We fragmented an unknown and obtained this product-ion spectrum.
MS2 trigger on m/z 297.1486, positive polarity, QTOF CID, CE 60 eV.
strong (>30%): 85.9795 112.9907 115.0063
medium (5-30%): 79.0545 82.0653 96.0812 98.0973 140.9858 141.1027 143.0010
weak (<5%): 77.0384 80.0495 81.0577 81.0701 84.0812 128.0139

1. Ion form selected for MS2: [M+H]+
2. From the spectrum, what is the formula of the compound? C14H21ClN4O
3. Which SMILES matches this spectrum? CC(C)N1CCCC(CNC(=O)c2ncncc2Cl)C1
